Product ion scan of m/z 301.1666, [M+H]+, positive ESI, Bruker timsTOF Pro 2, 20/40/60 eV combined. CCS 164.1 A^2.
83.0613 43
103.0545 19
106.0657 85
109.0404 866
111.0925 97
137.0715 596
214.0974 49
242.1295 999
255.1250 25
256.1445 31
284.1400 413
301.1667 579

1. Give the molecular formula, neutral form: C16H20N4O2
2. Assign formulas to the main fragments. 284.1400 C16H18N3O2+; 242.1295 C14H16N3O+; 214.0974 C12H12N3O+; 137.0715 C7H9N2O+; 111.0925 C6H11N2+; 109.0404 C5H5N2O+; 106.0657 C7H8N+; 83.0613 C4H7N2+
3. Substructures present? amide, benzene ring, pyrazole
4. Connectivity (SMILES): CCn1nc(C)cc1C(=O)Nc1ccc(CCC(N)=O)cc1
